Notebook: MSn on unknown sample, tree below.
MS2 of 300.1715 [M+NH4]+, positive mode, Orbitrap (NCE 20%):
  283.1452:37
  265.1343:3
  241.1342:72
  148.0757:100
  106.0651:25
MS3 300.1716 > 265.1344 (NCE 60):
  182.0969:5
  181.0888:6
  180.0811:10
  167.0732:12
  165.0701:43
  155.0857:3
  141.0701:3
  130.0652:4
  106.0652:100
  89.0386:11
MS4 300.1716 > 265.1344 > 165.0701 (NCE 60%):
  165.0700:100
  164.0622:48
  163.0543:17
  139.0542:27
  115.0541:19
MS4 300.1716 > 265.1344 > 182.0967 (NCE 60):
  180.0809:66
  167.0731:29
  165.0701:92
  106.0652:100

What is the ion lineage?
C17H22N3O2+ -(H5NO)-> C17H17N2O+ -(C4H8N2O)-> C13H9+
C17H22N3O2+ -(H5NO)-> C17H17N2O+ -(C4H5NO)-> C13H12N+
1. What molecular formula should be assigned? C17H18N2O2
2. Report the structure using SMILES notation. CC(=O)Nc1ccc(Cc2ccc(NC(C)=O)cc2)cc1
3. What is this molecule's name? 4',4''-Methylenebis(acetanilide)
